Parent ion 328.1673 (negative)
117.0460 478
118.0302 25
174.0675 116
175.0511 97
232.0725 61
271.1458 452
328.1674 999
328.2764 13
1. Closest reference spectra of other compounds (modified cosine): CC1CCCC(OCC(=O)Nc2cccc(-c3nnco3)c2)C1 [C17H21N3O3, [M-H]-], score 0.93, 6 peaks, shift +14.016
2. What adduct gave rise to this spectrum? [M-H]-
3. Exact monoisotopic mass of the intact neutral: 329.1739
4. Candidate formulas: C12H29Cl2N5O (-1.0 ppm), C18H23N3O3 (+1.9 ppm), C12H24N7O2P (+5.1 ppm), C13H29F2N3S2 (-7.7 ppm), C12H28ClN3O5 (+8.6 ppm); 35 CHNOPSFCl formulas within 10 ppm
5. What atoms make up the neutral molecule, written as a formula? C18H23N3O3
6. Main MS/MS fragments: 232.0725 C11H10N3O3-; 174.0675 C9H8N3O-; 117.0460 C7H5N2-
7. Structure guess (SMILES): Cc1nnc(-c2cccc(NC(=O)COC3CCCC(C)C3)c2)o1
8. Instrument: Bruker timsTOF Pro 2
9. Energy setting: stepped 20/40/60 eV
10. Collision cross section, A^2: 189.9
